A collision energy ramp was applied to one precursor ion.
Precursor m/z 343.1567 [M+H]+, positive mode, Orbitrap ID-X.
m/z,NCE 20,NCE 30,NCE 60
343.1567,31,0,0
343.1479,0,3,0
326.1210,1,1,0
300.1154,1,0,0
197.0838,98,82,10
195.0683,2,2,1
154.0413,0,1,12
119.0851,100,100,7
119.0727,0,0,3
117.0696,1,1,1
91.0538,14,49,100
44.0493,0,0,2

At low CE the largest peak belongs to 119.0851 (C9H11+); by high CE, 91.0538 (C7H7+) is largest.
{"fragments": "197.0838 C10H14ClN2+; 154.0413 C8H9ClN+; 119.0851 C9H11+; 91.0538 C7H7+", "formula": "C20H23ClN2O", "smiles": "CCC(C(=O)N1CCN(c2cccc(Cl)c2)CC1)c1ccccc1"}
